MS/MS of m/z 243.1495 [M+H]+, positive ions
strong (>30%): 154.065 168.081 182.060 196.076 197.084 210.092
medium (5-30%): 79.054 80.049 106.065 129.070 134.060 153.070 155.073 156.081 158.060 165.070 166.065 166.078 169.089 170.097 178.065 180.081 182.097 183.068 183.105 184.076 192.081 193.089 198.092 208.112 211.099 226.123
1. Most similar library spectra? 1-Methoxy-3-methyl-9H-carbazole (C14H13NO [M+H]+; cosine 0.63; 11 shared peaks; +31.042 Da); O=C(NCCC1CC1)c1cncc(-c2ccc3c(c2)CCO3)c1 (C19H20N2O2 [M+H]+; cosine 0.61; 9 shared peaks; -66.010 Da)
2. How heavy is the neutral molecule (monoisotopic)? 242.1419
3. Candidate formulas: C7H20ClFN6 (+0.1 ppm), C15H18N2O (+1.3 ppm), C12H19FN2O2 (-3.4 ppm)
4. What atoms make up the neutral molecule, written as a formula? C15H18N2O
5. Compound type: Organoheterocyclic compounds > Quinolines and derivatives > Quinolones and derivatives
6. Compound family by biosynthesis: Alkaloids > Pseudoalkaloids
7. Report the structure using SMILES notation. CC=C1C2C=C(C)CC1(N)c1ccc(=O)[nH]c1C2
8. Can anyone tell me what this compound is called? Huperzine A
9. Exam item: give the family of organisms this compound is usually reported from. Lycopodiaceae
10. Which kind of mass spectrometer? Orbitrap ID-X
11. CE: NCE 60
